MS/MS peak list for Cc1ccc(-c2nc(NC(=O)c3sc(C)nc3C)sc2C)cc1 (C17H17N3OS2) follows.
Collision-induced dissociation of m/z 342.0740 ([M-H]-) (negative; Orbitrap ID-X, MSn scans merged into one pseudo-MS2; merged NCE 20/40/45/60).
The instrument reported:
MAJOR [above 30% of base peak] | 342.0737 180.0234 112.0222 70.9958
MINOR [below 5%] | 146.0220 41.9982 41.0143
